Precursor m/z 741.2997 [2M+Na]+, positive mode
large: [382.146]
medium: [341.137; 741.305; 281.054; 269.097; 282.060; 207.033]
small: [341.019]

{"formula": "C20H25NO3S", "fragments": "382.146 C20H25NNaO3S+", "smiles": "CCS(=O)(=O)c1ccc(N2CCC(c3ccccc3)C(CO)C2)cc1", "instrument": "Bruker timsTOF Pro 2", "collision_energy": "stepped 20/40/60 eV", "ccs": "250.0"}
